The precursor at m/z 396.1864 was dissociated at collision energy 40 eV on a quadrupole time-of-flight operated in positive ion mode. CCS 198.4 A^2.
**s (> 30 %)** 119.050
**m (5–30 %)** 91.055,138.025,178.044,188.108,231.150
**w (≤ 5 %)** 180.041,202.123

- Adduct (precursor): [M+H]+
- Give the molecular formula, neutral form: C21H25N5OS
- Which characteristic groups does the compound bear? amide, tertiary amine, benzene ring, piperidine, pyrazole, thiazole
- Enter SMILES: c1(-c2cnn(C)c2)csc(CN2CCC(NC(=O)c3ccccc3C)CC2)n1
